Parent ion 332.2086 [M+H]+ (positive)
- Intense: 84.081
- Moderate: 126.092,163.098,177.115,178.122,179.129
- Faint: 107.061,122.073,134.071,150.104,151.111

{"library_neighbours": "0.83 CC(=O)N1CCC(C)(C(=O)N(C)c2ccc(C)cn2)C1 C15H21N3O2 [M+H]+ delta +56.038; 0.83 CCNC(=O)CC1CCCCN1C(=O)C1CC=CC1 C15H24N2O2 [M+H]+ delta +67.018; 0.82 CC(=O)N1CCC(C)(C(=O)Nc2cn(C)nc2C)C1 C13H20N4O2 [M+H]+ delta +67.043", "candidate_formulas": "C9H27ClFN9O (+0.6 ppm), C17H25N5O2 (+1.5 ppm), C14H29ClF3N3 (+3.4 ppm), C16H29NO6 (+5.5 ppm), C14H29N5O2S (-8.7 ppm); 16 CHNOPSFCl formulas within 10 ppm", "formula": "C17H25N5O2", "fragments": "179.129 C9H15N4+, 177.115 C9H13N4+, 163.098 C8H11N4+, 126.092 C7H12NO+, 84.081 C5H10N+", "smiles": "CC(=O)N1CCCCC1C(=O)N1CCc2nnc(N(C)C)cc2C1", "instrument": "Bruker timsTOF Pro 2", "collision_energy": "60 eV", "ccs": "176.9"}
